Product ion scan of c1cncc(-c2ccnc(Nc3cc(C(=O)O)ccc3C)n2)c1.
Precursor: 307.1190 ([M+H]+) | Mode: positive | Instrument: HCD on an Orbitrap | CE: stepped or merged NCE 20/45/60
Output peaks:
* 234.1023 4
* 246.0898 10
* 259.0975 42 [C16H11N4+]
* 260.1054 27 [C16H12N4+]
* 261.1132 40 [C16H13N4+]
* 289.1083 16 [C17H13N4O+]
* 307.1185 100 [C17H15N4O2+]
